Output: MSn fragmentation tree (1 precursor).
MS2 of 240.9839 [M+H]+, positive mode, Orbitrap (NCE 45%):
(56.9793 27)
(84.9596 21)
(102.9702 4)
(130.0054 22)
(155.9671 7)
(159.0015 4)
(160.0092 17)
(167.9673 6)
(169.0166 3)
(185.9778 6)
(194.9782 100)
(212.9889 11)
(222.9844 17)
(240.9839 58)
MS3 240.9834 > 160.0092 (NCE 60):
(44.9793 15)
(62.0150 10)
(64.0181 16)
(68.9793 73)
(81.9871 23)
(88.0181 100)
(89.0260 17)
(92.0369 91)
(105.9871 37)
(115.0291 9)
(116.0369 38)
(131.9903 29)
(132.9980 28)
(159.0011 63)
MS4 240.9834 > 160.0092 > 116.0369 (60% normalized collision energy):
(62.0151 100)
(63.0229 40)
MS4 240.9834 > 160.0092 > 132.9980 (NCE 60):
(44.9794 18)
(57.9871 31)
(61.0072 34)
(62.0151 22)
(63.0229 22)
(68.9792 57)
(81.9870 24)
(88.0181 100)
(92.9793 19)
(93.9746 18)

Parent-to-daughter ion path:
C9H6ClN2O2S+ -(CH2ClO2)-> C8H4N2S+ -(CS)-> C7H4N2+
C9H6ClN2O2S+ -(CH2ClO2)-> C8H4N2S+ -(CHN)-> C7H3NS+
Question: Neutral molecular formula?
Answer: C9H5ClN2O2S
Question: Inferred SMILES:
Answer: c1(-c2nc(C(=O)O)cs2)ncccc1Cl
